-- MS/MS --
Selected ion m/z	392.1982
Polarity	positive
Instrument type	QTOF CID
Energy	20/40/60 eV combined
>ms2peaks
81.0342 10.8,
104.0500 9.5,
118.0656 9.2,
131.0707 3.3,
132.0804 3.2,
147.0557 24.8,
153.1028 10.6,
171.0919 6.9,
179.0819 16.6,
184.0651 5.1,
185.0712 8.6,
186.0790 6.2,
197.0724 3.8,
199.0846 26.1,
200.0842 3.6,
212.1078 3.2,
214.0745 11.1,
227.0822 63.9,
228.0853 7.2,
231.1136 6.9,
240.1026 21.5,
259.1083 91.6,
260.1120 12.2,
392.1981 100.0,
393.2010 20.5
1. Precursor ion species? [M+H]+
2. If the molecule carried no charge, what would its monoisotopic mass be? 391.1896
3. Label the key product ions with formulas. 259.1083 C14H15N2O3+, 240.1026 C15H14NO2+, 227.0822 C13H11N2O2+, 179.0819 C9H11N2O2+, 147.0557 C8H7N2O+
4. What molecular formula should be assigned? C23H25N3O3
5. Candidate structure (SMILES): COCCc1ccnc(NC(=O)c2occc2CN2c3ccccc3CC2C)c1
